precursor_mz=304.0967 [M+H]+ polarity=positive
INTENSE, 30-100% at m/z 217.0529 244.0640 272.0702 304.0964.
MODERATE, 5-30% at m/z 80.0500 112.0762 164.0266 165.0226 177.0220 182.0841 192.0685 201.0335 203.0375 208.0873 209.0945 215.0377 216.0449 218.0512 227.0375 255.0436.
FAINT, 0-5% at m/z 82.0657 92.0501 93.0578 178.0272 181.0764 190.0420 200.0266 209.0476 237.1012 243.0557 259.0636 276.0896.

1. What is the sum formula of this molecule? C14H14ClN5O
2. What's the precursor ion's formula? C14H15ClN5O+
3. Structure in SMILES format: COC1CN(c2cc(Cl)ccc2C#N)CC1c1c[nH]nn1
4. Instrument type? Bruker timsTOF Pro 2
5. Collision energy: 20 eV
6. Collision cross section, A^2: 168.1
